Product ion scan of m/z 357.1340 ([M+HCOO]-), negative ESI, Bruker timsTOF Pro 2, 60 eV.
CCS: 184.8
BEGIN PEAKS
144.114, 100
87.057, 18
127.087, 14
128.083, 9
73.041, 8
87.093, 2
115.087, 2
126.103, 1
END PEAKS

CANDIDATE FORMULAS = C9H18F2N6O4 (+0.1 ppm), C14H21ClN4O2 (+1.6 ppm), C20H16N4 (-5.4 ppm), C10H25N4O3PS (-8.7 ppm); 39 CHNOPSFCl formulas within 10 ppm
FORMULA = C14H21ClN4O2
PRECURSOR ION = C15H22ClN4O4-
FRAGMENTS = 144.114 C6H14N3O-, 127.087 C6H11N2O-, 87.057 C3H7N2O-
GROUPS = amide; primary amine; urea; benzene ring; aryl chloride
SMILES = CC(C)(N)CNC(=O)CNC(=O)NCc1ccc(Cl)cc1
